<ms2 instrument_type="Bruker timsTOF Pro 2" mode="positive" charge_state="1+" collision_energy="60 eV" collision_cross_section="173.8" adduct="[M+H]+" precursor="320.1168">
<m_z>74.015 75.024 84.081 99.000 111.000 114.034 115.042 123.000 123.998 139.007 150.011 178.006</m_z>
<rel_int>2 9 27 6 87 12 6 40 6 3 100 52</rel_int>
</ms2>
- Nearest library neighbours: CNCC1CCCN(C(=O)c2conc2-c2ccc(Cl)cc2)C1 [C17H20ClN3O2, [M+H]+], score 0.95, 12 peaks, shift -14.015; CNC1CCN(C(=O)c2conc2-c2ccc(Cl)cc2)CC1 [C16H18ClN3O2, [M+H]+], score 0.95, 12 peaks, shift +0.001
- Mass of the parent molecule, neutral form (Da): 319.1088
- Which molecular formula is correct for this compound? C16H18ClN3O2
- Assign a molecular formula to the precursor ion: C16H19ClN3O2+
- What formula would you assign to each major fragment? 178.006 C9H5ClNO+; 150.011 C8H5ClN+; 114.034 C8H4N+; 111.000 C6H4Cl+; 84.081 C5H10N+
- Can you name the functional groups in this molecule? amide; secondary amine; benzene ring; piperidine; aryl chloride
- Molecular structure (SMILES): C1(NC)CCCN(C(=O)c2conc2-c2ccc(Cl)cc2)C1
